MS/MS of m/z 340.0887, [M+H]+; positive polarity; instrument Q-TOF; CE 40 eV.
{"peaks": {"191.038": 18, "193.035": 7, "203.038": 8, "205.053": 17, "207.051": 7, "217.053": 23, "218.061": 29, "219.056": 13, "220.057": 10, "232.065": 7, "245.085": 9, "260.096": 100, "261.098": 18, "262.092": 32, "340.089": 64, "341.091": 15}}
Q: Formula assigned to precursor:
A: C15H19ClN3O2S+
Q: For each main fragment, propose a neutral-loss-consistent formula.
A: 260.096 C14H15ClN3+; 245.085 C14H14ClN2+; 232.065 C12H11ClN3+; 217.053 C12H10ClN2+; 205.053 C11H10ClN2+; 203.038 C11H8ClN2+; 191.038 C10H8ClN2+
Q: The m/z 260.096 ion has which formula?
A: C14H15ClN3+
Q: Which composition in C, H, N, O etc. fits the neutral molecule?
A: C15H18ClN3O2S
Q: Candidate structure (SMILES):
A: CS(=O)(=O)NC1CCN(c2ccnc3cc(Cl)ccc23)CC1
